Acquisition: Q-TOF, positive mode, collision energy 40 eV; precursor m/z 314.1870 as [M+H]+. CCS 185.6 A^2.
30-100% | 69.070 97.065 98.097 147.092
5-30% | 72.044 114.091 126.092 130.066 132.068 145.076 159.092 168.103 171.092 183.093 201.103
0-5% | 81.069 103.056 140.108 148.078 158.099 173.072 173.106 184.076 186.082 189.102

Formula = C18H23N3O2
Smiles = c1c(NC(=O)CCNC(=O)C2CCCC2)ccc2[nH]c(C)cc12
